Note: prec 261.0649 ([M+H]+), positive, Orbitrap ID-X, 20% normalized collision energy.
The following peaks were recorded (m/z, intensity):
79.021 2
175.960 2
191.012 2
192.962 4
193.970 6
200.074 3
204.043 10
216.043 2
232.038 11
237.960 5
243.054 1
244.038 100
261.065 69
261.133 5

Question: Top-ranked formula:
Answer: C11H8F4N2O
Question: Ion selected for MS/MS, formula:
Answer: C11H9F4N2O+
Question: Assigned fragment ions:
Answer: 244.038 C11H6F4NO+, 232.038 C10H6F4NO+, 204.043 C9H6F4N+
Question: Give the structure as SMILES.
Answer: NCc1cc(-c2ccc(F)c(C(F)(F)F)c2)no1
